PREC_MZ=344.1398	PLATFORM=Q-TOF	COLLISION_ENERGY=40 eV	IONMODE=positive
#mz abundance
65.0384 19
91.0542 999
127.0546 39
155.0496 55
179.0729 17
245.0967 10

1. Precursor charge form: [M+H]+
2. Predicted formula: C21H17N3O2
3. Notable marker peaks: 91.0542 = benzyl/tropylium
4. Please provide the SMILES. O=C(Cc1noc(-c2cccc3ccccc23)n1)NCc1ccccc1
